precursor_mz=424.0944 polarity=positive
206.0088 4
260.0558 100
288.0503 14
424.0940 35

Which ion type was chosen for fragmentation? [M+H]+. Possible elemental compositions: C25H9N7O (+0.6 ppm), C19H16F3N3O3S (+1.6 ppm), C14H11F6N7O2 (-1.7 ppm), C27H15F2NS (-5.2 ppm); 232 CHNOPSFCl formulas within 10 ppm. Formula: C19H16F3N3O3S. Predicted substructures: sulfonamide; benzene ring; piperidine; aryl fluoride. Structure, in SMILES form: O=S(=O)(c1cc(F)cc(F)c1)N1CCCC(c2nc(-c3ccc(F)cc3)no2)C1. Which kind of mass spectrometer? Bruker timsTOF Pro 2. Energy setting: 20 eV. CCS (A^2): 191.0.
